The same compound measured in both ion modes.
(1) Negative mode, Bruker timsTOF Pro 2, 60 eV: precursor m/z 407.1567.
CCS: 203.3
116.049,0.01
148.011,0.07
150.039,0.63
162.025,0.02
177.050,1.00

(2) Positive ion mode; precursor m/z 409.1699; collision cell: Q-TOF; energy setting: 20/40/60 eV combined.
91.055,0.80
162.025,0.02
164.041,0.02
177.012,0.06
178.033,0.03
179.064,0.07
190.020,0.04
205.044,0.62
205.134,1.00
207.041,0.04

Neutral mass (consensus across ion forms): 408.1640 from 407.1567 as [M-H]-; 408.1626 from 409.1699 as [M+H]+
{"formula": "C22H24N4O2S", "fragments": "from the [M+H]+ precursor, 205.134 C12H17N2O+, 205.044 C10H9N2OS+, 179.064 C9H11N2S+, 177.012 C8H5N2OS+, 91.055 C7H7+", "smiles": "CCc1ccc2nc(NC(=O)NCC3CC(=O)N(Cc4ccccc4)C3)sc2c1"}
